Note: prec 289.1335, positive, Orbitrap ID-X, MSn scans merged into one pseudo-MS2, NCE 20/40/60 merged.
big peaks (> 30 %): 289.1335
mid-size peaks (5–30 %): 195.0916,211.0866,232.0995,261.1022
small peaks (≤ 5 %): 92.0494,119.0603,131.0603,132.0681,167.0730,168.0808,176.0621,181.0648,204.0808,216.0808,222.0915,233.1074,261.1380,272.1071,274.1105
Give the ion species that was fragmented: [M+H-H2O]+
What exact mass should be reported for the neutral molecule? 306.1368
Top-ranked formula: C19H18N2O2
Annotated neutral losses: C2H4 (ethylene) to 261.1022
What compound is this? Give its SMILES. Nc1ccccc1NC1=C2C(=O)c3ccccc3OC2CCC1
